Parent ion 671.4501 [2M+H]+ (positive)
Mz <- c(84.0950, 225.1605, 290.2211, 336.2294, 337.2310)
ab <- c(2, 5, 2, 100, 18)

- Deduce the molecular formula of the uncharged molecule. C18H29N3O3
- Assigned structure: Cc1nn(CC(C)C)c(C)c1CCC(=O)N1CCCCC1C(=O)O
- MS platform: Bruker timsTOF Pro 2
- Collision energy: 40 eV
- CCS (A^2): 252.4
